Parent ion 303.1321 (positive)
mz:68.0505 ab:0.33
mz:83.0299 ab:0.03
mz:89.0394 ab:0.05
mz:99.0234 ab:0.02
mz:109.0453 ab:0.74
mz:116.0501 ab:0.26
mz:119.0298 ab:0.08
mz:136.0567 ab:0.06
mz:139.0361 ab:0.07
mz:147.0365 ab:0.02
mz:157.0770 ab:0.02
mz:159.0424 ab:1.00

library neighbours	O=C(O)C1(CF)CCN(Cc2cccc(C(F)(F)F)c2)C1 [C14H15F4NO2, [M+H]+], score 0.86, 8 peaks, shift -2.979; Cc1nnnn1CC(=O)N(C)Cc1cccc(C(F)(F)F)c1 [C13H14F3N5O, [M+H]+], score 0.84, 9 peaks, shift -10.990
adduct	[M+H]+
candidate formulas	C16H21ClF2O (-0.3 ppm), C17H19FN2S (-1.6 ppm), C14H17F3N2O2 (+2.0 ppm), C10H19N6O3P (-2.7 ppm); 38 CHNOPSFCl formulas within 10 ppm
formula	C14H17F3N2O2
smiles	COC1CNCC1NC(=O)Cc1ccccc1C(F)(F)F
instrument	Bruker timsTOF Pro 2
collision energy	60 eV
ccs	164.8
